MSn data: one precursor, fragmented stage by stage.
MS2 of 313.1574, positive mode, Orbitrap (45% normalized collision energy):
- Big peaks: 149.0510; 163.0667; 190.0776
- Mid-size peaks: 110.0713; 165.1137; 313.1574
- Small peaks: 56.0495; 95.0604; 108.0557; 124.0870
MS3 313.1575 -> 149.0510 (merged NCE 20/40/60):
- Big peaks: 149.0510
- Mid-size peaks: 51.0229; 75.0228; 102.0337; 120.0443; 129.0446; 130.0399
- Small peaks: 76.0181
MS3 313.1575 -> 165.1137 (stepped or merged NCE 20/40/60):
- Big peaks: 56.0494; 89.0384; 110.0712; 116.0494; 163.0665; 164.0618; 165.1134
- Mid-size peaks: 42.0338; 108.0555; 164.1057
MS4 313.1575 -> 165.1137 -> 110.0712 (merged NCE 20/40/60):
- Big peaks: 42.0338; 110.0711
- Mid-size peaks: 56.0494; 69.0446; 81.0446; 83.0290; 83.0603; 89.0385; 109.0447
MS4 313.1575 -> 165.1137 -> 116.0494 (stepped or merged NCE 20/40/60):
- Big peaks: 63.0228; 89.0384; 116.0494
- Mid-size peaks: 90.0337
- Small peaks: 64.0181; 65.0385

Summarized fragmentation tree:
C16H18FN6+ -(C8H12N4)-> C8H6FN2+
C16H18FN6+ -(C8H5FN2)-> C8H13N4+ -(C3H5N)-> C5H8N3+
C16H18FN6+ -(C8H5FN2)-> C8H13N4+ -(H7N3)-> C8H6N+
Adduct: [M+H]+
Formula: C16H17FN6
Smiles: Cn1cc(N2CCN(c3ncnc4c(F)cccc34)CC2)cn1
